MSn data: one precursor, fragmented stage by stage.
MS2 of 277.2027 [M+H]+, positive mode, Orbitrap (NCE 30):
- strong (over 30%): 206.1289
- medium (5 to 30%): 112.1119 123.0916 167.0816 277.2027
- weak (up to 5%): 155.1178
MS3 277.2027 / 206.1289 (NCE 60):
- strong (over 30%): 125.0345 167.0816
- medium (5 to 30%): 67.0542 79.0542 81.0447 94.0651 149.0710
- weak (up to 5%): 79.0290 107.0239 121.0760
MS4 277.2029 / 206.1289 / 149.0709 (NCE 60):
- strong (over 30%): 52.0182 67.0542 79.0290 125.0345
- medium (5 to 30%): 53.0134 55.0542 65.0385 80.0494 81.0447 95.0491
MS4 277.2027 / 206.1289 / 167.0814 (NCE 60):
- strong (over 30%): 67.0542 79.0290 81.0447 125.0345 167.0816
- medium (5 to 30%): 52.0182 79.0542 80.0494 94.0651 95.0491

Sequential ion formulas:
C15H25N4O+, minus C4H9N gives C11H16N3O+, minus C3H7N gives C8H9N2O+
Question: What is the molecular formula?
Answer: C15H24N4O
Question: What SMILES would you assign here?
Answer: CC(CNC(=O)c1ncc2n1CCCC2)N1CCCC1
